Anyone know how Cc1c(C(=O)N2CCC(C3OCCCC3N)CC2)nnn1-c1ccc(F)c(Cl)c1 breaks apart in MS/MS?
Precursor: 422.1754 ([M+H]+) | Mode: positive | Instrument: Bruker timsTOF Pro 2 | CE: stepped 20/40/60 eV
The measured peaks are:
{"mz_values": [422.1757, 405.1483, 304.1664, 212.0281, 211.1445, 210.0124, 185.1657, 184.0231, 183.1498, 182.0174, 177.0593, 170.0173, 168.1392, 166.1234, 149.0640, 148.0561, 127.0871, 82.0652, 71.0493],
 "intensity_values": [1.00, 0.10, 0.11, 0.85, 0.09, 0.29, 0.12, 0.10, 0.36, 0.16, 0.12, 0.26, 0.16, 0.22, 0.13, 0.11, 0.29, 0.26, 0.09]}
